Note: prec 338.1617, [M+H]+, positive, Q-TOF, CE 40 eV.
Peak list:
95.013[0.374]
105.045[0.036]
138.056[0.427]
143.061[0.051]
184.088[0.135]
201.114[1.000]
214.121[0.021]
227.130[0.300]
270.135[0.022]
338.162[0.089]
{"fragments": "201.114 C11H13N4+; 138.056 C7H8NO2+; 95.013 C5H3O2+", "formula": "C18H19N5O2", "rdbe": "12", "smiles": "Cc1nc(-c2ccccn2)nc(NCCNC(=O)c2ccco2)c1C"}
